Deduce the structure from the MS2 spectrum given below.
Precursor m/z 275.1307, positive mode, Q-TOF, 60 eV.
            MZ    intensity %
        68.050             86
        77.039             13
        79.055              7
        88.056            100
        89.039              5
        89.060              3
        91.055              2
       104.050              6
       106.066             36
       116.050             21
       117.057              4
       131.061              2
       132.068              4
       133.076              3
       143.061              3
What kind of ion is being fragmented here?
[M+H]+
Proposed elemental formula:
C14H15FN4O
Write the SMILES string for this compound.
O=C(Nc1cnn(-c2ccccc2)c1)C1CC(F)CN1
